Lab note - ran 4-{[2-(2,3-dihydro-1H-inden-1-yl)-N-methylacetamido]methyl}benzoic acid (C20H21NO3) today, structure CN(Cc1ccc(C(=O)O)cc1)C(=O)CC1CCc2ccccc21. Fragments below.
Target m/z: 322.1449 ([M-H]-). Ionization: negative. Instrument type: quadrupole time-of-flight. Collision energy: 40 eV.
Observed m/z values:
mz,intensity
188.108,100
77.041,8
115.055,6
146.061,3
129.072,2
162.092,2
